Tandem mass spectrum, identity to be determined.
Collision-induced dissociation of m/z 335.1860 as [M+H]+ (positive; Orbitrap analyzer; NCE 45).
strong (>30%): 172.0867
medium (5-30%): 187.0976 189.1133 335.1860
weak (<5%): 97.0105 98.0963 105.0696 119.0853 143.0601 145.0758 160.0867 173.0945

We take [M+H]+, so the intact neutral weighs 335.1860 - 1.0073 = 334.1787 Da.
Elemental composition C20H22N4O (-1.9 ppm, RDBE 12), picked from 15 formulas within 5 ppm.
Observed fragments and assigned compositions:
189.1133 C10H13N4+, loss of C10H10O
187.0976 C10H11N4+, loss of C10H12O
172.0867 C10H10N3+, loss of C10H13NO
160.0867 C9H10N3+, loss of C11H13NO
105.0696 C8H9+, loss of C12H14N4O
Record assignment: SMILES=Cc1ccccc1CCC(=O)NCc1ccc(-c2cnn(C)c2)nc1; formula=C20H22N4O
